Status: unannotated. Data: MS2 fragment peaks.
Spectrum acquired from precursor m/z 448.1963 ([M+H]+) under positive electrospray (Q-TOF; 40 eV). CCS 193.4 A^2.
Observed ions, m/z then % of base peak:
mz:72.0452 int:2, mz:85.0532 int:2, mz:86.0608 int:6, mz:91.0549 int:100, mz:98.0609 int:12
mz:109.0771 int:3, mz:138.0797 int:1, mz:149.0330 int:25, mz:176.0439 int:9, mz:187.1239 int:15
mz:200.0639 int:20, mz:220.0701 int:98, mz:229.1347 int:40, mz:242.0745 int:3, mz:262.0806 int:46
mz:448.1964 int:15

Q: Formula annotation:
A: C22H24F3N5O2
Q: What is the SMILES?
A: Cc1nn(Cc2ccccc2)c(C)c1C1COCCN1C(=O)Cn1ccc(C(F)(F)F)n1
